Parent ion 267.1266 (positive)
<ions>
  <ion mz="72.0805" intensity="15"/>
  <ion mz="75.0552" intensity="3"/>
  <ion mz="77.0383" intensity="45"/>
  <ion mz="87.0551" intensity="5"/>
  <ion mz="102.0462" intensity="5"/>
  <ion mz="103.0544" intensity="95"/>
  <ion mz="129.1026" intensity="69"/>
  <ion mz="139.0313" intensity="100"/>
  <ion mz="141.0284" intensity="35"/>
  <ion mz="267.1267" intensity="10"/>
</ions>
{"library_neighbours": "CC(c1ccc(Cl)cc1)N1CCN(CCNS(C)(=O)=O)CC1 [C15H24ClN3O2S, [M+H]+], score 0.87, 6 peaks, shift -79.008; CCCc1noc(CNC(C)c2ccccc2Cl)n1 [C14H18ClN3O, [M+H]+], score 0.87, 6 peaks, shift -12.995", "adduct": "[M+H]+", "formula": "C14H19ClN2O", "precursor_ion": "C14H20ClN2O+", "diagnostic_ions": "77.0383 = phenyl", "smiles": "CC(c1ccc(Cl)cc1)N(C)C(=O)NCC1CC1", "instrument": "Bruker timsTOF Pro 2", "collision_energy": "20/40/60 eV combined", "ccs": "162.1"}
